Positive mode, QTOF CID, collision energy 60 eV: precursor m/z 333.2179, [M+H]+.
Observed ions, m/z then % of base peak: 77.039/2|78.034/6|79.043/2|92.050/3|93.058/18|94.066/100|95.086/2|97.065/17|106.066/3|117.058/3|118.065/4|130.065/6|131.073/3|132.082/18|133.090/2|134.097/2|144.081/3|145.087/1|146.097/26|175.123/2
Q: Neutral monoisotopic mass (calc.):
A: 332.2100
Q: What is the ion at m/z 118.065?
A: C8H8N+
Q: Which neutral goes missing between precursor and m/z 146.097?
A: C9H17NO3
Q: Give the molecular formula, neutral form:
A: C19H28N2O3
Q: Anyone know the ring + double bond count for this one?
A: 7
Q: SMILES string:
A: CC1OC(C)C(C(=O)N2CCC(O)(Cc3ccncc3)CC2)C1C
